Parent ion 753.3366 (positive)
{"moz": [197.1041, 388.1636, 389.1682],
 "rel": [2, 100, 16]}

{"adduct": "[2M+Na]+", "formula": "C21H23N3O3", "fragments": "388.1636 C21H23N3NaO3+", "rdbe": "12", "instrument": "Bruker timsTOF Pro 2", "collision_energy": "40 eV", "ccs": "258.5"}
